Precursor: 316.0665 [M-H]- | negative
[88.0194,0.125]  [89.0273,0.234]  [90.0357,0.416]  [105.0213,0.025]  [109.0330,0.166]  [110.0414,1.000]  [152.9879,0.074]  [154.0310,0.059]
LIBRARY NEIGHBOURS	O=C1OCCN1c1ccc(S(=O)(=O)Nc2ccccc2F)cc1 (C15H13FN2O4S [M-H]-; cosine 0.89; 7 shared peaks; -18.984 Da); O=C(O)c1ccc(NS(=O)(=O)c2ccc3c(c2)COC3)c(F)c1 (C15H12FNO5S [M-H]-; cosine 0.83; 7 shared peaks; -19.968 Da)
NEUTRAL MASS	317.0733
FORMULA	C13H16FNO5S
SMILES	O=C(O)c1ccc(F)c(NS(=O)(=O)CC2CCCCO2)c1
INSTRUMENT	Bruker timsTOF Pro 2
COLLISION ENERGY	60 eV
CCS	169.5
